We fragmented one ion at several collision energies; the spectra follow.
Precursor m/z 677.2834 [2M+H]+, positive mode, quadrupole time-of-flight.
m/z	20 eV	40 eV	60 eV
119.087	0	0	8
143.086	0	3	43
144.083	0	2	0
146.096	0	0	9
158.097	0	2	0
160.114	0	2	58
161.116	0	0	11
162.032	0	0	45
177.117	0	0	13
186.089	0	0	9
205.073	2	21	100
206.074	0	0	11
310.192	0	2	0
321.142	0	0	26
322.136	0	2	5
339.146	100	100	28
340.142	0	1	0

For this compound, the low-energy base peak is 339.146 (C18H19N4O3+) and the high-energy base peak is 205.073 (C9H9N4O2+).
1. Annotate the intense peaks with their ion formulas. 339.146 C18H19N4O3+; 205.073 C9H9N4O2+; 177.117 C9H13N4+; 160.114 C11H14N+; 143.086 C11H11+
2. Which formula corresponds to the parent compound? C18H18N4O3
3. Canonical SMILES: CC1(c2ccccc2)CN(C(=O)c2cccn3c(=O)[nH]nc23)CCO1
